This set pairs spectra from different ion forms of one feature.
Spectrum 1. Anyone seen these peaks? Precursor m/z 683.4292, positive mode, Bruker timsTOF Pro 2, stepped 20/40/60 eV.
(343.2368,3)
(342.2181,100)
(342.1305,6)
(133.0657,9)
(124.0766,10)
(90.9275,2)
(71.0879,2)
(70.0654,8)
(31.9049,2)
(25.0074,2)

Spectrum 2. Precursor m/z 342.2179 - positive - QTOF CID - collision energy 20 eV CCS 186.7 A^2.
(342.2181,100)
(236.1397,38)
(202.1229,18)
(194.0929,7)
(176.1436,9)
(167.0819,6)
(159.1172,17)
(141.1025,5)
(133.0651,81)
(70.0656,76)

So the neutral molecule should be 341.2110 from 683.4292 as [2M+H]+, 341.2106 from 342.2179 as [M+H]+.
Formula: C20H27N3O2
Fragments: from the [M+H]+ precursor, 236.1397 C12H18N3O2+; 202.1229 C13H16NO+; 176.1436 C12H18N+; 159.1172 C12H15+; 70.0656 C4H8N+
Smiles: c1cc(C)cc(C2CCCN2C(=O)NCc2cc(C(C)C)no2)c1C
